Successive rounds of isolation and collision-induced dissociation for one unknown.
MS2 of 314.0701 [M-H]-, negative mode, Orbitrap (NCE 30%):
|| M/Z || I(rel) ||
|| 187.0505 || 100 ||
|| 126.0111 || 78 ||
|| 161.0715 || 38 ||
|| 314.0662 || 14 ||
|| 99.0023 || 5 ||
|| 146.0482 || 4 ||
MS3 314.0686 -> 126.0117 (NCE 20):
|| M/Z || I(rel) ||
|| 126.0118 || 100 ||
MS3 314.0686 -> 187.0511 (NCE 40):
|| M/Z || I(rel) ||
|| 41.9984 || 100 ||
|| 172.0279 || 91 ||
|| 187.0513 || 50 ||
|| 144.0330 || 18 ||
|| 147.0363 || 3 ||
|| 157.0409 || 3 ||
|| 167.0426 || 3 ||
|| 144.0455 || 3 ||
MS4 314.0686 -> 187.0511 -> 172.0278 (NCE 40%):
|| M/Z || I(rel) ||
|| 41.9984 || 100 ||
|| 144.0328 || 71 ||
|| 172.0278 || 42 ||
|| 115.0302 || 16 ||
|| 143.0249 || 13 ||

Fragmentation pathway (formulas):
C16H13ClN3O2- -(C10H8N2O2)-> C6H5ClN-
C16H13ClN3O2- -(C6H6ClN)-> C10H7N2O2- -(CH3)-> C9H4N2O2-
Identify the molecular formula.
C16H14ClN3O2
Identify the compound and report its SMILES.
CN1C(=O)Cc2cc(NC(=O)Nc3cccc(Cl)c3)ccc21
